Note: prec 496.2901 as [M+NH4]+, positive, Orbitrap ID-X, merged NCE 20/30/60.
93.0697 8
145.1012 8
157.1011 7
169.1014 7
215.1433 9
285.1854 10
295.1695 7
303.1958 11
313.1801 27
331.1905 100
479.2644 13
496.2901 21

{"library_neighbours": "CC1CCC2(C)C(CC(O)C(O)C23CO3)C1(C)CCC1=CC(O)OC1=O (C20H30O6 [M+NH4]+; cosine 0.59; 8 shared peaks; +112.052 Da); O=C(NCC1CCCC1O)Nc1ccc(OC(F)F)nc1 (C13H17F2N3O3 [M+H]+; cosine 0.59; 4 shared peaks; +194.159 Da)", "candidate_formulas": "C26H38O8 (-0.8 ppm), C16H40Cl2N8O4 (+2.8 ppm), C23H39FO9 (-3.2 ppm), C19H35F5N4O4 (-3.3 ppm), C26H42Cl2F2O (-3.8 ppm); 78 CHNOPSFCl formulas within 5 ppm", "formula": "C26H38O8", "precursor_ion": "C26H42NO8+", "fragments": "479.2644 C26H39O8+, 331.1905 C20H27O4+, 313.1801 C20H25O3+, 303.1958 C19H27O3+, 285.1854 C19H25O2+, 215.1433 C15H19O+, 145.1012 C11H13+, 93.0697 C7H9+", "class": "Organoheterocyclic compounds > Naphthopyrans", "groups": "ester, lactone, epoxide", "smiles": "CC(=O)OC1C(OC(=O)C(C)C)C2(C)OC3(CCC2(C)C2CCCC4(CO4)C12C)COC(=O)C3"}
